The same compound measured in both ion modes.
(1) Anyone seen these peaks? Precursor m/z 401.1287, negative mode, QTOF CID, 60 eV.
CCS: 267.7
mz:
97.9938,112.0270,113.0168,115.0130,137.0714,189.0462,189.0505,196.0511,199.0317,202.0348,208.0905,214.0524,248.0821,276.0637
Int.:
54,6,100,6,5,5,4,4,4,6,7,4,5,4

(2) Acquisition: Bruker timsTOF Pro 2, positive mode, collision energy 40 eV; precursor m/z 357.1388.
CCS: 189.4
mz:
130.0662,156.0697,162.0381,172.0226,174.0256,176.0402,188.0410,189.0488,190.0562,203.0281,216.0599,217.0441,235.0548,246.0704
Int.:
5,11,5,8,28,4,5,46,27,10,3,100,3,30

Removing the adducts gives 356.1305 from 401.1287 as [M+HCOO]-, 356.1315 from 357.1388 as [M+H]+.
FORMULA: C18H20N4O2S
FRAGMENTS: from the [M+H]+ precursor, 246.0704 C12H12N3OS+, 217.0441 C11H9N2OS+, 190.0562 C10H10N2S+, 189.0488 C10H9N2S+, 174.0256 C9H6N2S+
SMILES: CC#CCN(CC(=O)NC)C(=O)c1cccc(-n2ccnc2SC)c1
